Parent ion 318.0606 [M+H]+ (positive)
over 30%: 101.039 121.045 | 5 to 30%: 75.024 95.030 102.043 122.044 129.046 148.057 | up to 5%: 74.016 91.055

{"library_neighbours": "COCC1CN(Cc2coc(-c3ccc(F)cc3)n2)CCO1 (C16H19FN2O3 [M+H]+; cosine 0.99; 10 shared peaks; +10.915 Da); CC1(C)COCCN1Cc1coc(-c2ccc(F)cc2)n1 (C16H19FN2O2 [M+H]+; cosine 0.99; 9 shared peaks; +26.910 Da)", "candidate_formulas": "C13H13F2NO4S (0.0 ppm), C16H12FNO3S (+3.6 ppm), C7H17FN5O2PS2 (-3.8 ppm), C16H7N5O3 (-4.9 ppm), C11H7N7O5 (+7.8 ppm); 65 CHNOPSFCl formulas within 10 ppm", "formula": "C16H12FNO3S", "groups": "sulfone, benzene ring, aryl fluoride", "smiles": "O=S(=O)(Cc1coc(-c2ccc(F)cc2)n1)c1ccccc1", "instrument": "Bruker timsTOF Pro 2", "collision_energy": "60 eV", "ccs": "168.7"}
